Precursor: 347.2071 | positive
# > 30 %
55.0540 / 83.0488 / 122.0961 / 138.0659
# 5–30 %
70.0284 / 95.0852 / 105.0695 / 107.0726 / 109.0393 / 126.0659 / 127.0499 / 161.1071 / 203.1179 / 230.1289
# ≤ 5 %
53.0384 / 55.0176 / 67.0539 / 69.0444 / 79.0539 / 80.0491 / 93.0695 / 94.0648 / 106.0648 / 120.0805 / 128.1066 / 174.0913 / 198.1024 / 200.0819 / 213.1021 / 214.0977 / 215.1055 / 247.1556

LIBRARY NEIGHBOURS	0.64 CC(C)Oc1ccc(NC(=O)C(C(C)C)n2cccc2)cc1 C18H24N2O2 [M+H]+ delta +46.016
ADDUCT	[M+H]+
NEUTRAL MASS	346.2005
CANDIDATE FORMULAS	C15H30ClF3N2O (-0.2 ppm), C12H27N8O2P (+1.1 ppm), C18H26N4O3 (-1.9 ppm), C9H28FN8O3P (-2.2 ppm), C11H26N10OS (-3.9 ppm); 15 CHNOPSFCl formulas within 5 ppm
FORMULA	C18H26N4O3
FRAGMENTS	122.0961 C8H12N+, 83.0488 C5H7O+, 55.0540 C4H7+
SMILES	COc1ccnc(NCC23CC(NC(=O)C4CC4C)(C2)C(C)(C)O3)n1
INSTRUMENT	Orbitrap ID-X
COLLISION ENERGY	NCE 60
